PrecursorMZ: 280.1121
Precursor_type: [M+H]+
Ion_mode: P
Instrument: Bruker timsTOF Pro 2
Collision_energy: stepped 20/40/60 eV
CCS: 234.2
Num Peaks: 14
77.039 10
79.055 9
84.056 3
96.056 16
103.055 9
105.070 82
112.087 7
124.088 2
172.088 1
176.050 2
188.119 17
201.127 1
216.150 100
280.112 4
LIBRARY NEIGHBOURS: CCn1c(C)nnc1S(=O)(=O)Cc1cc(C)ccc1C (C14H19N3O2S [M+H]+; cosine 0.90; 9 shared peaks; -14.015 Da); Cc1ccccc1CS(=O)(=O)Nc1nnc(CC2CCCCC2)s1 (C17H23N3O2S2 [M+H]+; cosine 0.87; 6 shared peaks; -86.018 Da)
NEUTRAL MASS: 279.1041
FORMULA: C13H17N3O2S
FRAGMENTS: 112.087 C5H10N3+, 105.070 C8H9+, 103.055 C8H7+, 96.056 C4H6N3+, 84.056 C3H6N3+, 79.055 C6H7+, 77.039 C6H5+
SMILES: CCn1c(C)nnc1S(=O)(=O)Cc1ccc(C)cc1
NAME: 4-ethyl-3-methyl-5-[(4-methylphenyl)methanesulfonyl]-4H-1,2,4-triazole
